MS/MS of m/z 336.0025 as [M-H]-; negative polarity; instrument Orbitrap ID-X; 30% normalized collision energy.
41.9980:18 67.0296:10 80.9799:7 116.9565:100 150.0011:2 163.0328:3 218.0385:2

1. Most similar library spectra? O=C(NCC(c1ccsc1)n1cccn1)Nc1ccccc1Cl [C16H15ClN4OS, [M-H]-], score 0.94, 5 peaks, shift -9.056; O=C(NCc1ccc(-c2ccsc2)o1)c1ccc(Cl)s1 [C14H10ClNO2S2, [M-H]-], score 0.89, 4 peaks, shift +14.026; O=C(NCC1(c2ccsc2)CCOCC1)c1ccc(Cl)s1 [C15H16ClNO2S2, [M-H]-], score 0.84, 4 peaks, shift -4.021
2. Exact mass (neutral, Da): 337.0110
3. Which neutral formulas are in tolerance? C11H4FN5O7 (+0.9 ppm), C14H12ClN3OS2 (-3.7 ppm), C6H14Cl2FN7S2 (-4.6 ppm); 51 CHNOPSFCl formulas within 5 ppm
4. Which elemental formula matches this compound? C14H12ClN3OS2
5. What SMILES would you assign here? O=C(NCC(c1cccs1)n1cccn1)c1ccc(Cl)s1
